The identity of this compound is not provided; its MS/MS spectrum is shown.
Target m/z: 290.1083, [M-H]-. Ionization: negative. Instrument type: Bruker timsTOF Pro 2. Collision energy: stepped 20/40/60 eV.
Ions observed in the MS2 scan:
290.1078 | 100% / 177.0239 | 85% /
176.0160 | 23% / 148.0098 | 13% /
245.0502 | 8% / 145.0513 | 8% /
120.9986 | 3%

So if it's [M-H]-, the molecule itself is 290.1083 + 1.0073 = 291.1156 Da.
Even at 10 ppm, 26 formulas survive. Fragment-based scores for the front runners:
C13H23ClNO2P +0.3 ppm, 83%
C14H23Cl2NO -0.3 ppm, 83%
C13H17N5OS +0.7 ppm, 100%
Going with C13H17N5OS here - most fragments fit it, +0.7 ppm off, RDBE 8.
Key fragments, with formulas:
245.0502 C11H9N4OS-, loss of dimethylamine or ethylamine (C2H7N)
177.0239 C7H5N4S-, loss of C6H11NO
145.0513 C7H5N4-, loss of C6H11NOS
Explained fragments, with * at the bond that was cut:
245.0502 *C(=O)CCCSc1n[nH]c(-c2cccnc2)n1
177.0239 *Sc1n[nH]c(-c2cccnc2)n1
145.0513 *c1n[nH]c(-c2cccnc2)n1
This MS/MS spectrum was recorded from CN(C)C(=O)CCCSc1n[nH]c(-c2cccnc2)n1, which has the formula C13H17N5OS.
